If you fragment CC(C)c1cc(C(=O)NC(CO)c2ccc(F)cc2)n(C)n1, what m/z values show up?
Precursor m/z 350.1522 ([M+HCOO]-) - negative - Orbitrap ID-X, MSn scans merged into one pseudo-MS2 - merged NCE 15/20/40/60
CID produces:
44.9977|2
54.0347|38
120.0254|2
122.0412|5
123.0928|16
134.0409|2
150.0360|5
274.1360|100
304.1470|68
